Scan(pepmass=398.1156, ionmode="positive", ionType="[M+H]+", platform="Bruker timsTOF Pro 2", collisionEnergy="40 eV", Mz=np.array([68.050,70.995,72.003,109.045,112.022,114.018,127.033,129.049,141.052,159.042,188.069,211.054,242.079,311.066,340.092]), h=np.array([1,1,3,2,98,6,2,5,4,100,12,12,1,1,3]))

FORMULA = C18H18F3N3O2S
SMILES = Cc1csc(CNC(=O)C2CC(=O)N(Cc3cccc(C(F)(F)F)c3)C2)n1
